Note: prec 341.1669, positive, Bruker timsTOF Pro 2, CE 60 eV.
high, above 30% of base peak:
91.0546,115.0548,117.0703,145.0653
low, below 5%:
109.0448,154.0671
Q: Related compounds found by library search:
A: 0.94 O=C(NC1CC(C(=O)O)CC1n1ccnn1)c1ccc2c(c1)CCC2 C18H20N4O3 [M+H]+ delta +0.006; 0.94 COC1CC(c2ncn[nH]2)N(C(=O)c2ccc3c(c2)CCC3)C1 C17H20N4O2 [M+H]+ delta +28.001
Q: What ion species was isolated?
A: [M+H]+
Q: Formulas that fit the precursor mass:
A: C15H24F4N2S (0.0 ppm), C12H23ClF2N6O (+1.9 ppm), C20H21FN2O2 (+2.7 ppm); 46 CHNOPSFCl formulas within 10 ppm
Q: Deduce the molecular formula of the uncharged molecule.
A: C20H21FN2O2
Q: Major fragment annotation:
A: 145.0653 C10H9O+; 117.0703 C9H9+; 91.0546 C7H7+
Q: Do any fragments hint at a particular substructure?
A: 91.0546 = benzyl/tropylium
Q: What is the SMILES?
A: O=C(Nc1cc(F)cc(N2CCOCC2)c1)c1ccc2c(c1)CCC2
